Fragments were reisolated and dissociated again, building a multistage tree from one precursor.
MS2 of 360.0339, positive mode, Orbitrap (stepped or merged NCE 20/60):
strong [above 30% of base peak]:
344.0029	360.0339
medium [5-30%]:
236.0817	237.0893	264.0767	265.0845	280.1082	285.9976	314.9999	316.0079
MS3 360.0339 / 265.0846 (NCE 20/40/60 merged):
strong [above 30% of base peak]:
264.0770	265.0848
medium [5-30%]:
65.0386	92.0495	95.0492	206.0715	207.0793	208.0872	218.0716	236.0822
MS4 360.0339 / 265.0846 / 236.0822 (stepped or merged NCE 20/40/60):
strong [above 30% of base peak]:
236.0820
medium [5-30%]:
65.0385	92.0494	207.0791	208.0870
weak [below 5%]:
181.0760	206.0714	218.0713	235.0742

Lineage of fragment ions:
C16H15BrN3O2+, minus CH4Br gives C15H11N3O2+, minus CHO gives C14H10N3O+
adduct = [M+H]+
formula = C16H14BrN3O2
class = Organoheterocyclic compounds > Diazanaphthalenes > Benzodiazines
smiles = COc1cc2ncnc(Nc3cccc(Br)c3)c2cc1OC
